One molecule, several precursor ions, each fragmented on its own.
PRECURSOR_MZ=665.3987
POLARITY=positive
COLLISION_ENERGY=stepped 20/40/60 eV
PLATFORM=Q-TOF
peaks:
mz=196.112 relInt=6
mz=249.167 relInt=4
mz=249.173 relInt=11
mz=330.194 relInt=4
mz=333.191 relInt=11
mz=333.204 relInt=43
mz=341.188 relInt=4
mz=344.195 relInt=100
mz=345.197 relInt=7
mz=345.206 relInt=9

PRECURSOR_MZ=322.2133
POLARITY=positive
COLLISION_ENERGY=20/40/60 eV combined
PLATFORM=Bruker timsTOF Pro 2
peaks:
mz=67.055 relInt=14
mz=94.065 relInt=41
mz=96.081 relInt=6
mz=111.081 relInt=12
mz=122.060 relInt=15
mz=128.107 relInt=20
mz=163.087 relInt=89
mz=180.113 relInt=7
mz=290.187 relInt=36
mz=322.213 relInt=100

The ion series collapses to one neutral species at 321.2047 from 665.3987 as [2M+Na]+; 321.2060 from 322.2133 as [M+H]+.
Best-fit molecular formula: C17H27N3O3
Main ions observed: from the [2M+Na]+ precursor, 344.195 C17H27N3NaO3+
Connectivity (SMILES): COC1(C(C)NC(=O)c2cnc(C)nc2C(C)C)CCOCC1
Name: N-[1-(4-methoxyoxan-4-yl)ethyl]-2-methyl-4-(propan-2-yl)pyrimidine-5-carboxamide
